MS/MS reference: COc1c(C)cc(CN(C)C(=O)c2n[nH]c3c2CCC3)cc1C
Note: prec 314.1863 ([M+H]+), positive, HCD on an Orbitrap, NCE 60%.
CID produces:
79.0539 0.08, 91.0539 0.09, 95.0487 0.02, 103.0539 0.05, 105.0695 0.35, 106.0773 0.06, 119.0852 0.03, 133.0644 0.08, 134.0723 0.15, 149.0957 1.00
